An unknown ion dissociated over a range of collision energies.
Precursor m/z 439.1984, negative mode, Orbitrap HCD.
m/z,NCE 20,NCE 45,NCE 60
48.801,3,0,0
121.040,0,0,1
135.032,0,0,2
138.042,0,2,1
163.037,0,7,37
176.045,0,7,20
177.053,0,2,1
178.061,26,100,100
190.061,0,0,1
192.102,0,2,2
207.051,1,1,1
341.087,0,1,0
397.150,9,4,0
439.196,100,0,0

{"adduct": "[M-H]-", "formula": "C23H28N4O5", "smiles": "CCCCOC(=O)c1ccc(NC(=O)c2cc3c(=O)n(C)c(=O)n(C)c3n2CCC)cc1"}
